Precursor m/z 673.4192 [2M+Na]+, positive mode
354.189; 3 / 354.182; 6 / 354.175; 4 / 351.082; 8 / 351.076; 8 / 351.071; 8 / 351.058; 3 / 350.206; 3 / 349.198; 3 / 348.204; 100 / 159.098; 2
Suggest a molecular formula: C20H27N3O
Fragment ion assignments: 348.204 C20H27N3NaO+
MS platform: Bruker timsTOF Pro 2
Which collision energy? 20/40/60 eV combined
Collision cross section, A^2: 260.0
